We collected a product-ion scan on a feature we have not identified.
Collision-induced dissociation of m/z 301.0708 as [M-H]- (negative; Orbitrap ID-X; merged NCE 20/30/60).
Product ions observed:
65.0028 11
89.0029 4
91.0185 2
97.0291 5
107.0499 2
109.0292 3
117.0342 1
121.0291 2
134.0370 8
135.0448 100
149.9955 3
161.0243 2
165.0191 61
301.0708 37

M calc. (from [M-H]-): 301.0708 + 1.0073 = 302.0781 Da
Searched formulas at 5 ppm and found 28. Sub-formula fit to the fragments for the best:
C10H15N4O5P +0.2 ppm, 100%
C11H15ClN4O4 -0.4 ppm, 100%
C9H11FN6O5 +1.9 ppm, 100%
C16H14O6 -3.2 ppm, 100%
C14H13F3O4 +4.9 ppm, 100%
Rather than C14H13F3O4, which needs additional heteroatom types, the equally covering C16H14O6 is selected (-3.2 ppm, RDBE 10).
Here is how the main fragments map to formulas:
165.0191 C8H5O4-, loss of C8H8O2
135.0448 C8H7O2-, loss of C8H6O4
134.0370 C8H6O2-, loss of C8H7O4
97.0291 C5H5O2-, loss of C11H8O4
89.0029 C6HO-, loss of C10H12O5
Bond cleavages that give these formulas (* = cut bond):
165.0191 *Oc1cc(OC)cc(O)c1C(*)=O
135.0448 *CC(*)c1cc(O)cc(O)c1
134.0370 *CC(*)c1cc(O)cc(O)c1
Our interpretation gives Blumeatin (C16H14O6): COc1cc(O)c2c(c1)OC(c1cc(O)cc(O)c1)CC2=O
Class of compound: Phenylpropanoids and polyketides > Flavonoids > O-methylated flavonoids
Which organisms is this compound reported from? Vitex agnus-castus, Dodonaea viscosa
